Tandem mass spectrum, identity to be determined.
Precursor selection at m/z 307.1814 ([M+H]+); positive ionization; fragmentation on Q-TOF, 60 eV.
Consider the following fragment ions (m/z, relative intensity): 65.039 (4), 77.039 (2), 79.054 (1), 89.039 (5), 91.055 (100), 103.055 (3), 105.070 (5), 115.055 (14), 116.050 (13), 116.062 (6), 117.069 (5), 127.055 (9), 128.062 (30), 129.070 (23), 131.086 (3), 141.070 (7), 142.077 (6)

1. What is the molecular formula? C20H22N2O
2. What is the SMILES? c1cc(CNCC2(c3ccccc3)CCOCC2)ccc1C#N
3. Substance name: 4-({[(4-phenyloxan-4-yl)methyl]amino}methyl)benzonitrile
